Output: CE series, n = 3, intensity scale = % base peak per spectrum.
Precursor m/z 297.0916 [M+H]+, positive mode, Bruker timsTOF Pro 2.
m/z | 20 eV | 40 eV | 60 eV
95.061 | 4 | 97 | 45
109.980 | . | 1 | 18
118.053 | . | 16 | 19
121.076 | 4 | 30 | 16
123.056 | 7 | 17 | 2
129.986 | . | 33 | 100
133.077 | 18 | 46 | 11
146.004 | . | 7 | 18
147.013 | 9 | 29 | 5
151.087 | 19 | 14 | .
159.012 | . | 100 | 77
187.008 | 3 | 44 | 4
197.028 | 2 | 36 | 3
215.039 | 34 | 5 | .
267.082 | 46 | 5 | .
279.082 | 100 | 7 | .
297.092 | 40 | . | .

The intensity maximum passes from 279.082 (C13H13ClFN4+) at low energy to 129.986 (C5H2ClFN+) at high energy.
Fragments	279.082 C13H13ClFN4+, 267.082 C12H13ClFN4+, 215.039 C9H9ClFN2O+, 197.028 C9H7ClFN2+, 187.008 C7H5ClFN2O+, 159.012 C6H5ClFN2+, 151.087 C8H11N2O+, 147.013 C5H5ClFN2+
Formula	C13H14ClFN4O
Smiles	Cn1cc(C2OCCC2Nc2ncc(Cl)cc2F)cn1
